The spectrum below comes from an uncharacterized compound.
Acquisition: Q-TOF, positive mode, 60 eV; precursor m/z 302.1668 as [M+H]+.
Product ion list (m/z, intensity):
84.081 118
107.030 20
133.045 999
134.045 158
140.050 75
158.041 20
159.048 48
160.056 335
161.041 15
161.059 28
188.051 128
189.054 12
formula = C17H20FN3O
groups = amide; secondary amine; benzene ring; piperidine; aryl fluoride
name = 1-[4-(4-fluorophenyl)-1H-pyrrole-3-carbonyl]-N-methylpiperidin-4-amine
smiles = CNC1CCN(C(=O)c2c[nH]cc2-c2ccc(F)cc2)CC1
